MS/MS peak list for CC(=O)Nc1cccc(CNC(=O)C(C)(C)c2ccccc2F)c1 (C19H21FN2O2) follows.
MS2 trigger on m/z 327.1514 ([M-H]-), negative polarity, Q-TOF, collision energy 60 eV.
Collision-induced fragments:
above 30% of base peak: [145.0530 160.0763]
5-30%: [147.0677 147.0706 158.0598]
below 5%: [132.0463 161.0711]
CCS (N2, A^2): 178.4
